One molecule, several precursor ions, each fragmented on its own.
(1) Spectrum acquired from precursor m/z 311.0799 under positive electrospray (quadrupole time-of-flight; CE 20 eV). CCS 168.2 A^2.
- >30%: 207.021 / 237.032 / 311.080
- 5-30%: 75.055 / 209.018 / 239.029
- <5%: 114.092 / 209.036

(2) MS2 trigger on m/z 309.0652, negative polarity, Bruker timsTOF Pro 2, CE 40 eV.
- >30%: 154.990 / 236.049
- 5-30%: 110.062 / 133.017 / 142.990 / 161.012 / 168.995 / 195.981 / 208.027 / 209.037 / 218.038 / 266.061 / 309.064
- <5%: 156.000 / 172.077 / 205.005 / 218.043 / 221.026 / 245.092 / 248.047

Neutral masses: 310.0726 from 311.0799 as [M+H]+, 310.0725 from 309.0652 as [M-H]-.
Formula: C14H15ClN2O4
Fragments: from the [M+H]+ precursor, 237.032 C12H10ClO3+, 209.036 C11H10ClO2+, 207.021 C11H8ClO2+, 75.055 C2H7N2O+
Smiles: CN1C(=O)NC2c3cc(Cl)cc(O)c3OC13CCOCC23
